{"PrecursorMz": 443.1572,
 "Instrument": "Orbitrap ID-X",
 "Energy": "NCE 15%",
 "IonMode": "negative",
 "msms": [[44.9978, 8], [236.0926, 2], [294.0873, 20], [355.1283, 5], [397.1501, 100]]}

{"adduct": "[M+HCOO]-", "neutral_mass": "398.1590", "candidate_formulas": "C20H22N4O5 (-0.1 ppm), C18H30ClF2O3P (+0.2 ppm), C11H24F2N10S2 (-1.2 ppm), C22H32Cl2S (-3.0 ppm); 59 CHNOPSFCl formulas within 5 ppm", "formula": "C20H22N4O5", "fragments": "397.1501 C20H21N4O5-, 294.0873 C16H12N3O3-, 44.9978 CHO2-", "class": "Depsides and depsidones", "groups": "ester; amide; guanidine; benzene ring", "smiles": "C(OC(=O)Cc1ccc(OC(=O)c2ccc(N=C(N)N)cc2)cc1)C(=O)N(C)C", "name": "Camostat Mesilate"}
